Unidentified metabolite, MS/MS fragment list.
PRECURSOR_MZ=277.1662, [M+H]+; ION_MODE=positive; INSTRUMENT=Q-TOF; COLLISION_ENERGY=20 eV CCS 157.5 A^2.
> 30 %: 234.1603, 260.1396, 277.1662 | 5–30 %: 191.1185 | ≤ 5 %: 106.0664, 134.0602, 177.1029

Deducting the [M+H]+ adduct from the precursor gives 277.1662 - 1.0073 = 276.1589 Da.
10 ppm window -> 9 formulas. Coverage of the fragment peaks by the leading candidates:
C14H20N4O2 +1.1 ppm, 97%
C11H21FN4O3 -3.1 ppm, 1%
C9H21ClN8 +4.2 ppm, 6%
C9H20F4N4O +5.8 ppm, 1%
C13H24O6 +5.9 ppm, 0%
C9H21ClN8 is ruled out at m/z 234.1603, a fragment that C14H20N4O2 explains as C13H20N3O+.
With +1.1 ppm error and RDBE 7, C14H20N4O2 fits the fragments better than the alternatives.
How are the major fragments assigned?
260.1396 C14H18N3O2+, loss of ammonia (H3N)
234.1603 C13H20N3O+, loss of isocyanic acid (CHNO)
191.1185 C11H15N2O+, loss of C3H6N2O
134.0602 C8H8NO+, loss of C6H13N3O
Cleavage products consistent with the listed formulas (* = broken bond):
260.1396 *C(=O)N1CCCN(C(=O)c2ncccc2CC)CC1
234.1603 *N1CCCN(C(=O)c2ncccc2CC)CC1
134.0602 *C(=O)c1ncccc1CC
With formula C14H20N4O2, the structure that explains the spectrum is CCc1cccnc1C(=O)N1CCCN(C(N)=O)CC1.
